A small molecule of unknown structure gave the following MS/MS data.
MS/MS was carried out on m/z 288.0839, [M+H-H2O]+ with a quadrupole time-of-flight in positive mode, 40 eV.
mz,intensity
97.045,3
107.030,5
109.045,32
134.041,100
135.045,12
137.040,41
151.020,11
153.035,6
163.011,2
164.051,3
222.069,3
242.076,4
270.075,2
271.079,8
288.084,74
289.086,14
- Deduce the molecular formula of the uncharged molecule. C16H13F2NO3
- Identify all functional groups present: alcohol, nitrile, benzene ring, aryl fluoride
- Assigned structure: N#Cc1cc(F)ccc1COc1c(CO)cc(F)cc1CO
